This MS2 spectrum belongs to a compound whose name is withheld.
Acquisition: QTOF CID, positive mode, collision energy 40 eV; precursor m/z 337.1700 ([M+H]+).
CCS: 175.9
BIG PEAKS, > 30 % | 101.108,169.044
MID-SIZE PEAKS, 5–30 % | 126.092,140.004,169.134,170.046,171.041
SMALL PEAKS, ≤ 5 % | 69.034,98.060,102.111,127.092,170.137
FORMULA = C16H24N4O2S
SMILES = CCCc1csc(NC(=O)N2CCCN(C(=O)C3CC3)CC2)n1
